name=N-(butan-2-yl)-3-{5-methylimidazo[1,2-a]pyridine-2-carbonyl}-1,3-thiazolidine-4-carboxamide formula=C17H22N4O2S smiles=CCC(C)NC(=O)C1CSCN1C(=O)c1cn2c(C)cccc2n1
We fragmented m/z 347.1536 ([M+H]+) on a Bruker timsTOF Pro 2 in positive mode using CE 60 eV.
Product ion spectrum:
<peaks>
77.0388 <4>
78.0339 <4>
103.0297 <6>
104.0502 <22>
131.0612 <70>
159.0562 <100>
</peaks>
CCS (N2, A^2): 183.3
